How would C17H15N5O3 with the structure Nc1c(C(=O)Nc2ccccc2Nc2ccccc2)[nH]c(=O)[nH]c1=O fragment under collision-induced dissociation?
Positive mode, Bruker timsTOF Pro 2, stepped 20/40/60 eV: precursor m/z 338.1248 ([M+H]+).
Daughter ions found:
**major** 320.1148 126.0303
**moderate** 154.0251 211.0870 303.0878 185.1077 205.0765 168.0811 275.0933 230.0713 232.0873 93.0577 220.0874 277.1087 182.0841
**minor** 233.0934
